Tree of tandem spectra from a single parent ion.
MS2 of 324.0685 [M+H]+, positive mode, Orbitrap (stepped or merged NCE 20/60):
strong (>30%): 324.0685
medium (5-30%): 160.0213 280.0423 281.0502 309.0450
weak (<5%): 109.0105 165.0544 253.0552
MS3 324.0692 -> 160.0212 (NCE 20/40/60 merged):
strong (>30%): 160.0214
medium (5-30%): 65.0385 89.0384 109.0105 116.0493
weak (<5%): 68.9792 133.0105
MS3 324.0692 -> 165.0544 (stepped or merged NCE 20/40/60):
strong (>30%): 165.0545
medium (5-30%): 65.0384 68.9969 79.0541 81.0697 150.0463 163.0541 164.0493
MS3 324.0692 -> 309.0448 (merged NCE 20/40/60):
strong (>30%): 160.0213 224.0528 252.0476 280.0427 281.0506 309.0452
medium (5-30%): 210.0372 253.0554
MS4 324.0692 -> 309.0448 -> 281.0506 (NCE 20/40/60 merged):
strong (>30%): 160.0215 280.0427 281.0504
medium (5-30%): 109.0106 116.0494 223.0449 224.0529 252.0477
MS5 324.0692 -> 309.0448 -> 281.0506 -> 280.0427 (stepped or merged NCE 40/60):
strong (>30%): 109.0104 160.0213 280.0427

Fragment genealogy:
C18H14NO3S+ -(CH3)-> C17H11NO3S+ -(CO)-> C16H11NO2S+ -(H)-> C16H10NO2S+
Q: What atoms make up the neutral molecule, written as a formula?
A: C18H13NO3S
Q: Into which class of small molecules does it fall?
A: Benzopyrans / 1-benzopyrans
Q: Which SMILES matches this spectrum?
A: c1ccc2sc(-c3coc4cc(O)c(CC)cc4c3=O)nc2c1
